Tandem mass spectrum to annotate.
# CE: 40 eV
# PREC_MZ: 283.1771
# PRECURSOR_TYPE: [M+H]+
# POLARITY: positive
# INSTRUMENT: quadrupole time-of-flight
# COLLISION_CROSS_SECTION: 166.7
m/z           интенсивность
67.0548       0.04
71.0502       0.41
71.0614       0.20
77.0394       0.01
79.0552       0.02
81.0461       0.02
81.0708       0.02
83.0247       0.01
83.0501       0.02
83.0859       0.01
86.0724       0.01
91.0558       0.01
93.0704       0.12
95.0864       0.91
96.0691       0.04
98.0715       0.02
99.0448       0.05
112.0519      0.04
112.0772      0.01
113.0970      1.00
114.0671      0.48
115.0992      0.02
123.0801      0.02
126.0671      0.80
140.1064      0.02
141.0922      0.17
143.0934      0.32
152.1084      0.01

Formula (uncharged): C13H22N4O3. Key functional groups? amide; aniline nitrogen. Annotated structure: CCC1OCCCC1C(=O)NCc1nc(N(C)C)no1.
